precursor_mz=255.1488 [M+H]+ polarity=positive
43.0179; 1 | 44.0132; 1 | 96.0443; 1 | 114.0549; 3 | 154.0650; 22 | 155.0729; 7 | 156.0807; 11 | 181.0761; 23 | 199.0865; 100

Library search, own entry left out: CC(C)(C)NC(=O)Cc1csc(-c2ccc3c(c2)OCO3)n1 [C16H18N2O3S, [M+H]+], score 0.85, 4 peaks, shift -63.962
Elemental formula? C16H18N2O
Deduced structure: N(C(=O)c1cccc(-c2ccncc2)c1)C(C)(C)C
Instrument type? Orbitrap ID-X
Collision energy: NCE 60
